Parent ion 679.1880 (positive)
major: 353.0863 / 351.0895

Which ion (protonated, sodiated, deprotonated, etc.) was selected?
[2M+Na]+
Give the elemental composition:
C15H18ClFN2O3
Ion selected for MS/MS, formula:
C30H36Cl2F2N4NaO6+
Instrument:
Bruker timsTOF Pro 2
Which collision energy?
20 eV
CCS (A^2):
258.3
